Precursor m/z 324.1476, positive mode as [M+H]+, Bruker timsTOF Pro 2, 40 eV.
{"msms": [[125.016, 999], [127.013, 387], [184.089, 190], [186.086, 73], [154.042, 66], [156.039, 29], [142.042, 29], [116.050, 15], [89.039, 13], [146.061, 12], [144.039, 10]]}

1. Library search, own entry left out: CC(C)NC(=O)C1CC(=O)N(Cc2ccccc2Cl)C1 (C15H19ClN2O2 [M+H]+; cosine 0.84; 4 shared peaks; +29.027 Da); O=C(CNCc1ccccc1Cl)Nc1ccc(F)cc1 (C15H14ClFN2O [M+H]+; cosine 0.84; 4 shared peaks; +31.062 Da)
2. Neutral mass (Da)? 323.1401
3. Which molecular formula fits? C16H22ClN3O2
4. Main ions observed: 184.089 C10H15ClN+, 154.042 C8H9ClN+, 125.016 C7H6Cl+
5. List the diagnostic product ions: 125.016 = chlorobenzyl
6. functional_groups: amide; urea; benzene ring; aryl chloride
7. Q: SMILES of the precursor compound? N(CC(=O)N(Cc1cccc(Cl)c1)C(C)C)C(=O)NC1CC1
8. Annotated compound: N-[(3-chlorophenyl)methyl]-2-[(cyclopropylcarbamoyl)amino]-N-(propan-2-yl)acetamide
